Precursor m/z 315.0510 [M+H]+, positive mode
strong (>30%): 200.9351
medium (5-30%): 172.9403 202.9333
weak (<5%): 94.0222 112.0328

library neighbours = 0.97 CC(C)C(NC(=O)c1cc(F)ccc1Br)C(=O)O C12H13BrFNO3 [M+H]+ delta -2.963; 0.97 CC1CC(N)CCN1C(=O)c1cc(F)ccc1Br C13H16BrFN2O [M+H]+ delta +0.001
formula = C13H16BrFN2O
precursor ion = C13H17BrFN2O+
fragments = 200.9351 C7H3BrFO+; 172.9403 C6H3BrF+
smiles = NCC1CCN(C(=O)c2cc(F)ccc2Br)CC1
instrument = Bruker timsTOF Pro 2
collision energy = 40 eV
ccs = 159.2
